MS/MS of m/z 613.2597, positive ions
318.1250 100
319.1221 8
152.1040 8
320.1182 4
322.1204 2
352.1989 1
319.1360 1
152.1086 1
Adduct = [2M+Na]+
Formula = C14H21N3O2S
Precursor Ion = C28H42N6NaO4S2+
Fragments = 318.1250 C14H21N3NaO2S+; 152.1040 C7H15NNaO+
Smiles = C1CC(COCC)CN1C(=O)Nc1nc(C2CC2)cs1
Instrument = Bruker timsTOF Pro 2
Collision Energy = 20/40/60 eV combined
Ccs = 255.1
